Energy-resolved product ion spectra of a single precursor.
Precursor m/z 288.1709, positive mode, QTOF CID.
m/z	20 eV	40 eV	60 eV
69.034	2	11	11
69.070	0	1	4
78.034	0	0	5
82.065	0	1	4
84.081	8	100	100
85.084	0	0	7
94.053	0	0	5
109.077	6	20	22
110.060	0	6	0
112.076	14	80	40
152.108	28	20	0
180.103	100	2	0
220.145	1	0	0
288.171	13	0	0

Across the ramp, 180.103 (C10H14NO2+) is the base peak at the low end and 84.081 (C5H10N+) at the high end.
1. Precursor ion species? [M+H]+
2. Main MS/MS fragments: 180.103 C10H14NO2+, 152.108 C9H14NO+, 112.076 C6H10NO+, 109.077 C6H9N2+, 84.081 C5H10N+, 69.034 C4H5O+
3. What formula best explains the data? C16H21N3O2
4. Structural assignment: CN(C(=O)C1CCCN(C(=O)C2CC2)C1)c1ccccn1
